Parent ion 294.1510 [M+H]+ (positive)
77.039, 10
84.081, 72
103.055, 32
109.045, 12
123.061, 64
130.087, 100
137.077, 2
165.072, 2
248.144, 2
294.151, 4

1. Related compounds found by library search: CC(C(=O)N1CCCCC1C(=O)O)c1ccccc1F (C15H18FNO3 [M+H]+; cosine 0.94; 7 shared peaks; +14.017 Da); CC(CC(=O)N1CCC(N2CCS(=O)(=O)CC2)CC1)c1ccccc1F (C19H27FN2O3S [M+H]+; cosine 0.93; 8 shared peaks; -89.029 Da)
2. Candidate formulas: C16H20FNO3 (+3.4 ppm), C11H21ClFN5O (+6.3 ppm), C11H20F5NO2 (+7.9 ppm); 18 CHNOPSFCl formulas within 10 ppm
3. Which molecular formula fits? C16H20FNO3
4. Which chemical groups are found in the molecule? carboxylic acid, amide, benzene ring, piperidine, aryl fluoride
5. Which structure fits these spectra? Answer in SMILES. CC(CC(=O)N1CCCCC1C(=O)O)c1ccccc1F
6. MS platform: Bruker timsTOF Pro 2
7. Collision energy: stepped 20/40/60 eV
8. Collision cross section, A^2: 164.1
